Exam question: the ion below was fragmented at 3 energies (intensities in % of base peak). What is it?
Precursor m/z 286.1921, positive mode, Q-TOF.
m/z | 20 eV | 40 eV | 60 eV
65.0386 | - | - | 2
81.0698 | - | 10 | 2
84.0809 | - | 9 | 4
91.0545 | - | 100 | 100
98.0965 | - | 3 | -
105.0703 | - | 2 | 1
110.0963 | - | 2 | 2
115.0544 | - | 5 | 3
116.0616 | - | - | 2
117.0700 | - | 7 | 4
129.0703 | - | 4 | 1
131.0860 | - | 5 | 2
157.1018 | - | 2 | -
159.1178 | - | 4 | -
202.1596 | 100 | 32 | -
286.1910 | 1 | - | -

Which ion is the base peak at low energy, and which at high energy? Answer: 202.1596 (C14H20N+) and 91.0545 (C7H7+), respectively.
1. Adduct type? [M+H]+
2. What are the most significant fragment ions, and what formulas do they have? 202.1596 C14H20N+; 91.0545 C7H7+
3. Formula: C17H23N3O
4. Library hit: 2-benzyl-N-methyl-N-[(5-methyl-1,3,4-oxadiazol-2-yl)methyl]cyclopentan-1-amine
5. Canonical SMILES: Cc1nnc(CN(C)C2CCCC2Cc2ccccc2)o1
